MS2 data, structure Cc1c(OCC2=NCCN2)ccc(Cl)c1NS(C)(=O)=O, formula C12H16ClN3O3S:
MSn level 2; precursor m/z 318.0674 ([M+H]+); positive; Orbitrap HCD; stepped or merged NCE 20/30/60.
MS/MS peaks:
84.0680 <100> C4H8N2+, 239.0822 <35> C11H14ClN3O+, 318.0677 <25> C12H17ClN3O3S+, 55.0415 <7> C3H5N+, 203.1055 <6> C11H13N3O+, 85.0759 <5> C4H9N2+, 195.0322 <3> C9H8ClN2O+, 44.0494 <3> C2H6N+, 54.0337 <2> C3H4N+
